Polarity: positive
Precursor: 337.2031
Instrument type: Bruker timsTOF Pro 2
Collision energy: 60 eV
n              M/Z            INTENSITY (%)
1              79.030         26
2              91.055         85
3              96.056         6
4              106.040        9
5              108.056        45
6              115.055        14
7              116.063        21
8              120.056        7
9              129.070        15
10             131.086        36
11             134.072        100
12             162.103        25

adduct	[M+H]+
formula	C20H24N4O
smiles	CC1(c2ccccc2C(=O)NC2CCCN(c3ncccn3)C2)CC1
